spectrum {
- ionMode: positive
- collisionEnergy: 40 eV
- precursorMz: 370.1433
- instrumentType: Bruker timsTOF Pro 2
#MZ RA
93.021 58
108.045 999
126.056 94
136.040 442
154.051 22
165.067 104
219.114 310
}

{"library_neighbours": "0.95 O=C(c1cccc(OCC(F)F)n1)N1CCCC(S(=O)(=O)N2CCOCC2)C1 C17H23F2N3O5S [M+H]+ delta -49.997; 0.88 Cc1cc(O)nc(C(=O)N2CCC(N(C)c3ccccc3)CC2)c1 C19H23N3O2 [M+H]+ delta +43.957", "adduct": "[M+H]+", "neutral_mass": "369.1358", "formula": "C16H23N3O5S", "precursor_ion": "C16H24N3O5S+", "fragments": "219.114 C12H15N2O2+; 136.040 C7H6NO2+; 108.045 C6H6NO+", "smiles": "COc1cccc(C(=O)N2CCCC(S(=O)(=O)N3CCOCC3)C2)n1"}
